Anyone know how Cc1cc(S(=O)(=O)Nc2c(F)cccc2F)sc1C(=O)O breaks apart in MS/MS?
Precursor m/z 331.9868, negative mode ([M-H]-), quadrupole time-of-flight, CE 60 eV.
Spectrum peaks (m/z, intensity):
mz,intensity,formula
80.980,22,C4HS-
87.011,9,C6HN-
88.019,11,C6H2N-
107.017,6,
108.025,5,C6H3FN-
127.024,3,
128.031,100,C6H4F2N-
151.998,4,
204.028,3,
